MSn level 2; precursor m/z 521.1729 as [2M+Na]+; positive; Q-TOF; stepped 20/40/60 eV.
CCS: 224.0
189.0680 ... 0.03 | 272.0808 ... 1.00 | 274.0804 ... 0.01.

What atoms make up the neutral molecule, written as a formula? C12H12FN3O2.
